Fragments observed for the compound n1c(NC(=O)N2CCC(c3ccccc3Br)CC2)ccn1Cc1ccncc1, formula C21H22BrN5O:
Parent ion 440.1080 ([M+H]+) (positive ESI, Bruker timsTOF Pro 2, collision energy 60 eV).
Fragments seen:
strong (above 30% of base peak): 92.050; 129.070; 168.965; 240.039 | medium (5-30%): 116.063; 122.035; 144.094; 201.078
CCS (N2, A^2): 207.3
